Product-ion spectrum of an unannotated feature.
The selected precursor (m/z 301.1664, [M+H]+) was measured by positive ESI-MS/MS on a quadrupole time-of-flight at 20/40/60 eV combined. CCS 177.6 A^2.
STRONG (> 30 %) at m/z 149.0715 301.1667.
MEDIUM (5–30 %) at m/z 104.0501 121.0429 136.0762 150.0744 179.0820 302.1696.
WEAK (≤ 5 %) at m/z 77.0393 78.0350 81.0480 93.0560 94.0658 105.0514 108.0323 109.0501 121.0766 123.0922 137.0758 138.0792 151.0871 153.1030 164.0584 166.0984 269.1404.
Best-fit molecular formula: C16H20N4O2. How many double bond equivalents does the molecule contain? 9. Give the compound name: N-(2-ethyl-6-methoxypyridin-3-yl)-4H,5H,6H,7H-pyrazolo[1,5-a]pyridine-3-carboxamide. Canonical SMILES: CCc1nc(OC)ccc1NC(=O)c1cnn2c1CCCC2.
